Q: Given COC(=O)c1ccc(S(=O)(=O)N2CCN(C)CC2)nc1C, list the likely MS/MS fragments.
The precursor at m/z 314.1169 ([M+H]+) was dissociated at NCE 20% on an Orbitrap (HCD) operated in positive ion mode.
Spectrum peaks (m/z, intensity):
peak_list = [(58.065, 141, "C3H8N+"), (99.092, 277, "C5H11N2+"), (100.099, 421, "C5H12N2+"), (152.071, 22, "C8H10NO2+"), (193.097, 75), (314.117, 1000, "C13H20N3O4S+")]
